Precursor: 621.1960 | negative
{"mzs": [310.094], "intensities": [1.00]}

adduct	[2M-H]-
formula	C15H13N5O3
instrument	Bruker timsTOF Pro 2
collision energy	20 eV
ccs	236.8
